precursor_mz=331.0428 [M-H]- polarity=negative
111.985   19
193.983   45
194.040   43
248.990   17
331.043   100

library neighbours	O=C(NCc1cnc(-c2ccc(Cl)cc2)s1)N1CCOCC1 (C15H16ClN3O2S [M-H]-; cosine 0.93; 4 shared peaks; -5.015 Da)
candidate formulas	C12H16N2O5S2 (0.0 ppm), C8H12F4N6S2 (-0.1 ppm), C15H13ClN4OS (+0.7 ppm), C11H21ClO5S2 (-5.5 ppm); 105 CHNOPSFCl formulas within 10 ppm
formula	C15H13ClN4OS
smiles	Cn1nccc1C(=O)NCc1cnc(-c2ccc(Cl)cc2)s1
name	N-{[2-(4-chlorophenyl)-1,3-thiazol-5-yl]methyl}-1-methyl-1H-pyrazole-5-carboxamide
instrument	Bruker timsTOF Pro 2
collision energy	20 eV
ccs	181.0
